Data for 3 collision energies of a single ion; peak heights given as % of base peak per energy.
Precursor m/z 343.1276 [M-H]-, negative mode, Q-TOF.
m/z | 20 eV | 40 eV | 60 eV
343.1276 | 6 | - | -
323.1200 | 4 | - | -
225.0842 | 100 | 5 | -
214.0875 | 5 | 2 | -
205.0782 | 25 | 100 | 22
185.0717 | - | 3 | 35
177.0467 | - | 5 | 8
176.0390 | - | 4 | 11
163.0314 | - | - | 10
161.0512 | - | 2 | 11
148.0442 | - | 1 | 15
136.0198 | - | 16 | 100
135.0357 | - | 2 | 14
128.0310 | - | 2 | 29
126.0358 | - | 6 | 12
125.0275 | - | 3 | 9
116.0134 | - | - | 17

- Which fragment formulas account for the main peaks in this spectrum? 225.0842 C11H11F2N2O-; 205.0782 C11H10FN2O-; 185.0717 C11H9N2O-; 176.0390 C9H5FN2O-; 163.0314 C8H4FN2O-; 128.0310 C6H4F2N-; 116.0134 C7H2NO-
- Which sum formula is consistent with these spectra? C19H18F2N2O2
- What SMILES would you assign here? O=C(Nc1ccc(F)cc1F)C1CCCN1C(=O)Cc1ccccc1
